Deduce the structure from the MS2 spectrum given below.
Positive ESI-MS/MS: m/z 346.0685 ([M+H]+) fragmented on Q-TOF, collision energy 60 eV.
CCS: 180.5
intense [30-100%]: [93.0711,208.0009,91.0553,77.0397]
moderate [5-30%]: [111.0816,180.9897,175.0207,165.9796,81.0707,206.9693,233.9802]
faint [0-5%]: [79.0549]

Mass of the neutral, [M+H]+ basis: 346.0685 - 1.0073 = 345.0612 Da
Of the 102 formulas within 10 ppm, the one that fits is C16H15N3O2S2 (+1.9 ppm, RDBE 11).
So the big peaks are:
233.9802 C9H4N3OS2+, loss of C7H12O
208.0009 C8H6N3S2+, loss of C8H10O2
111.0816 C7H11O+, loss of C9H5N3OS2
93.0711 C7H9+, loss of C9H7N3O2S2
91.0553 C7H7+, loss of C9H9N3O2S2
81.0707 C6H9+, loss of C10H7N3O2S2
79.0549 C6H7+, loss of C10H9N3O2S2
77.0397 C6H5+, loss of C10H11N3O2S2; phenyl
The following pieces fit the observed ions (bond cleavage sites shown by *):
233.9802 *C(=O)Nc1nc2ccc3scnc3c2s1
208.0009 *Nc1nc2ccc3scnc3c2s1
111.0816 *C1OCC2CCCC21
81.0707 *CC1CCCC1*
The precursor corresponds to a C16H15N3O2S2 species with structure O=C(Nc1nc2ccc3scnc3c2s1)C1OCC2CCCC21.
